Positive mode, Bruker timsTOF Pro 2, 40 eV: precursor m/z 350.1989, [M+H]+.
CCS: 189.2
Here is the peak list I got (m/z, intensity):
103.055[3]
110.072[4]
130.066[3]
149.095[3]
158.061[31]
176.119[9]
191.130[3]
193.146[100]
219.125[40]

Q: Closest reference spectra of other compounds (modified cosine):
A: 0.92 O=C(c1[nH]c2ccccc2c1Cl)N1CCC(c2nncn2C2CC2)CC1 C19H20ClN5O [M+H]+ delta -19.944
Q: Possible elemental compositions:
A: C17H24FN5O2 (+0.6 ppm), C14H25F2N5O3 (-2.6 ppm), C20H23N5O (+3.9 ppm), C15H29FN3O3P (-4.1 ppm), C11H26F3N5O4 (-5.9 ppm); 27 CHNOPSFCl formulas within 10 ppm
Q: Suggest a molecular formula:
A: C20H23N5O
Q: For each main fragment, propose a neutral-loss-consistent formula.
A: 219.125 C11H15N4O+, 193.146 C10H17N4+, 191.130 C10H15N4+, 176.119 C10H14N3+, 158.061 C10H8NO+, 130.066 C9H8N+, 110.072 C5H8N3+
Q: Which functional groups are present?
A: amide, benzene ring, indole, piperidine
Q: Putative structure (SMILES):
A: Cc1ccc2[nH]c(C(=O)N3CCC(c4nnc5n4CCC5)CC3)cc2c1
